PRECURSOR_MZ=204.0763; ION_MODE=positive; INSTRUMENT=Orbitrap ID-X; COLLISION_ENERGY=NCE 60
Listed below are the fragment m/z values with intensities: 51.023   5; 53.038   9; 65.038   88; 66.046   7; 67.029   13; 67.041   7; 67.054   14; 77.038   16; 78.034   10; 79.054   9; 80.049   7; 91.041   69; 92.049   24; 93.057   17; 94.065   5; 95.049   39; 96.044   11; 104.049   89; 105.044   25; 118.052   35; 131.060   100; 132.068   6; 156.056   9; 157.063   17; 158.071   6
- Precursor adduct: [M+H]+
- Mass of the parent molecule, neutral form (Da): 203.0695
- Which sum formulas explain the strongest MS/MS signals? 158.071 C9H8N3+, 157.063 C9H7N3+, 156.056 C9H6N3+
- Molecular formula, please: C10H9N3O2
- Suggested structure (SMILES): O=C(O)c1cc2nccc(C3CC3)n2n1
- Compound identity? 7-cyclopropylpyrazolo[1,5-a]pyrimidine-2-carboxylic acid
